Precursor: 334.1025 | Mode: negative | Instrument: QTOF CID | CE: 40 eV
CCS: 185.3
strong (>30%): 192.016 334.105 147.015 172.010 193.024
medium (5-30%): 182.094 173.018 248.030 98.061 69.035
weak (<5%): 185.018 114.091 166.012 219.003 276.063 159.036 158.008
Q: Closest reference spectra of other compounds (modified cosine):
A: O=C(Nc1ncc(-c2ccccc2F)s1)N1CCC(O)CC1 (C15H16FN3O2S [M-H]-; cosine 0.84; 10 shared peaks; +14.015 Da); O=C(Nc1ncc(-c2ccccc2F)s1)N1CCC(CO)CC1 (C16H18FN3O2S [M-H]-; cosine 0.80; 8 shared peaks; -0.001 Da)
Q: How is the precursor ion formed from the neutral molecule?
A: [M-H]-
Q: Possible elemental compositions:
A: C16H18FN3O2S (-1.8 ppm), C16H15F6N (-3.3 ppm), C16H15F2N3O3 (+4.9 ppm), C12H18FN3O7 (-9.3 ppm); 68 CHNOPSFCl formulas within 10 ppm
Q: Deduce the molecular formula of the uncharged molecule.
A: C16H18FN3O2S
Q: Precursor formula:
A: C16H17FN3O2S-
Q: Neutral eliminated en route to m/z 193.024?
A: C7H11NO2
Q: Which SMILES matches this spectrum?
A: C1C(C(C)(C)O)CN1C(=O)Nc1ncc(-c2ccccc2F)s1
Q: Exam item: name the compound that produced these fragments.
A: N-[5-(2-fluorophenyl)-1,3-thiazol-2-yl]-3-(2-hydroxypropan-2-yl)azetidine-1-carboxamide
